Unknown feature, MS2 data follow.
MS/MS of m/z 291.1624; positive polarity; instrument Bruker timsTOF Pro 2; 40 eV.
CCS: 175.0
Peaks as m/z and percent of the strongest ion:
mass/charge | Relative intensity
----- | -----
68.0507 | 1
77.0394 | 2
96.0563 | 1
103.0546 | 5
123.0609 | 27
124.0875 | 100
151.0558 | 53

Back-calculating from [M+H]+, 291.1624 - 1.0073 yields a neutral mass of 290.1551 Da.
Tolerance 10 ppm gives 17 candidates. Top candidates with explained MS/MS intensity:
C12H20F2N4O2 -1.1 ppm, 69%
C15H19FN4O +2.9 ppm, 100%
C18H18N4 +6.8 ppm, 86%
C8H16F2N10 +8.2 ppm, 100%
C10H22N6O2S +9.1 ppm, 97%
Candidates C15H19FN4O and C8H16F2N10 explain the spectrum equally; C15H19FN4O is correct (+2.9 ppm, RDBE 8).
MS2 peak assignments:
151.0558 C9H8FO+, loss of C6H12N4
123.0609 C8H8F+, loss of C7H12N4O
103.0546 C8H7+, loss of C7H13FN4O
Annotation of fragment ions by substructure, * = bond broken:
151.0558 *C(=O)c1cc(C)c(F)c(C)c1
123.0609 *c1cc(C)c(F)c(C)c1
103.0546 *c1cc(C)c(*)c(C)c1
With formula C15H19FN4O, the structure that explains the spectrum is Cc1cc(C(=O)NCCc2nnc(C)n2C)cc(C)c1F.
